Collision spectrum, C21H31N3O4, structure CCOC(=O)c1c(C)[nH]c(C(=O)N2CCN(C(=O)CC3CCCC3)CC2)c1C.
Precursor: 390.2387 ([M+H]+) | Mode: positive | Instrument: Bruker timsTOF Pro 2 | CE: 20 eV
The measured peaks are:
>30% at m/z 194.082.
5-30% at m/z 197.165 280.166 390.238.
<5% at m/z 223.145 113.071 87.092 344.196.
Collision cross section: 198.1
